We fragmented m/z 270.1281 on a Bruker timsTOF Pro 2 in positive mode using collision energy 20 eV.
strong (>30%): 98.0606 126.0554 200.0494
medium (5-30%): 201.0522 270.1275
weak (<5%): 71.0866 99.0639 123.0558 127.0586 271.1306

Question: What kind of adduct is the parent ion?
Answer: [M+H]+
Question: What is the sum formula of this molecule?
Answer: C12H19N3O2S
Question: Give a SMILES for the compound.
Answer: CC(C)C(C)Sc1nnc(CN2CCCC2=O)o1
Question: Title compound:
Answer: 1-({5-[(3-methylbutan-2-yl)sulfanyl]-1,3,4-oxadiazol-2-yl}methyl)pyrrolidin-2-one
